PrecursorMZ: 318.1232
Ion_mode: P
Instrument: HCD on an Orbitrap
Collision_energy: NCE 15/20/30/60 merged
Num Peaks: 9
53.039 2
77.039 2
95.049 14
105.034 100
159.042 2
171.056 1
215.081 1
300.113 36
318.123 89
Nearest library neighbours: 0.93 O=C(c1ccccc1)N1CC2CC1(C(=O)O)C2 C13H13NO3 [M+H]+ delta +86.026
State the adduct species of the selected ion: [M+H]+
Neutral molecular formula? C19H15N3O2
Key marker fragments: 105.034 = benzoyl, 77.039 = phenyl
Propose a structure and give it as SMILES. c1(NC(=O)c2ccccc2)cccc(NC(=O)c2ccccc2)n1
Structure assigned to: N-(6-benzamidopyridin-2-yl)benzamide
